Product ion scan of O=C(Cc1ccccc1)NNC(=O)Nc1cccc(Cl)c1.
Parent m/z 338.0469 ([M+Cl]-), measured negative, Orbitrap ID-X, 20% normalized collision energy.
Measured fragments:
44.9976	14
94.0404	6
149.0714	100	C8H9N2O-
175.0507	21	C9H7N2O2-
292.0306	15
302.0702	52	C15H13ClN3O2-
